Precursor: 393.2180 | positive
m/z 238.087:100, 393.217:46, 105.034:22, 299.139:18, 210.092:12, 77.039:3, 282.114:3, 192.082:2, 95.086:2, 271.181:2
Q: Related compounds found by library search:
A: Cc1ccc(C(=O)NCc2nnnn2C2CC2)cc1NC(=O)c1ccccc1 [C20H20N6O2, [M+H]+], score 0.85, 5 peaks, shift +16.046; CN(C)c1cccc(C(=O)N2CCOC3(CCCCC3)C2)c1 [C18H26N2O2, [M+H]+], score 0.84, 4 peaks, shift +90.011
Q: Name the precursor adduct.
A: [M+H]+
Q: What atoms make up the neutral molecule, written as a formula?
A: C24H28N2O3
Q: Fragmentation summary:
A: 299.139 C17H19N2O3+, 238.087 C15H12NO2+, 105.034 C7H5O+
Q: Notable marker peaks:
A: 105.034 = benzoyl; 77.039 = phenyl
Q: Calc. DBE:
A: 12
Q: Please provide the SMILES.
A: Cc1ccc(C(=O)N2CCOC3(CCCCC3)C2)cc1NC(=O)c1ccccc1
Q: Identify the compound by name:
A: N-(2-methyl-5-{1-oxa-4-azaspiro[5.5]undecane-4-carbonyl}phenyl)benzamide
Q: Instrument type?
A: Bruker timsTOF Pro 2
Q: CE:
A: 20/40/60 eV combined
Q: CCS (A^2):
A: 202.1
